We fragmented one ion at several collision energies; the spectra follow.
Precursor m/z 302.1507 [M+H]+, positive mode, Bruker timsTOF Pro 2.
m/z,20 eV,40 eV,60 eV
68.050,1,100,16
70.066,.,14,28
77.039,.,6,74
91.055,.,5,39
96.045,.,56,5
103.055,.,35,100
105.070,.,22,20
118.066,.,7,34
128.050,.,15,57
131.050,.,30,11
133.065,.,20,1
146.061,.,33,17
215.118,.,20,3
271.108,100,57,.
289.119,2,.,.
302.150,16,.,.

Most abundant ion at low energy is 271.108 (C15H15N2O3+); at high energy it is 103.055 (C8H7+).
1. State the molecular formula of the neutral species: C16H19N3O3
2. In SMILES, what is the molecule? CNC(=O)c1cccc(CCN2C(=O)C3CCCN3C2=O)c1
